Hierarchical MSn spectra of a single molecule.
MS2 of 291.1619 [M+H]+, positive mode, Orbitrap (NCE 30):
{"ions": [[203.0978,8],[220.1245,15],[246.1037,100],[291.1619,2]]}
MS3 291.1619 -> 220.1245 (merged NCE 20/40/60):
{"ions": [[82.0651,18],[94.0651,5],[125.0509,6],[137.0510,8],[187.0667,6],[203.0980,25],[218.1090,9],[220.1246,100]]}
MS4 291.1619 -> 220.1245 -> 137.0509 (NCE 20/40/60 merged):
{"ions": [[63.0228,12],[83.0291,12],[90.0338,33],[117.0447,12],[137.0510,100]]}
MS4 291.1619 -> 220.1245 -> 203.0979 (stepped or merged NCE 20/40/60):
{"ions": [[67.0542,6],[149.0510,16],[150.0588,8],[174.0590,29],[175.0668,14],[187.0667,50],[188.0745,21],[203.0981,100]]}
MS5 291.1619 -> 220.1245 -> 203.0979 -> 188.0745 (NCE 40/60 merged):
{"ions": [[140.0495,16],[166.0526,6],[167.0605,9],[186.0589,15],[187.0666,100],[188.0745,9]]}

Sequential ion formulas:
C15H20FN4O+ -(C3H5NO)-> C12H15FN3+ -(C5H9N)-> C7H6FN2+
C15H20FN4O+ -(C3H5NO)-> C12H15FN3+ -(H3N)-> C12H12FN2+ -(CH3)-> C11H9FN2+
Formula	C15H19FN4O
Smiles	CCNC(=O)N1CCC(c2nc3c(F)cccc3[nH]2)CC1
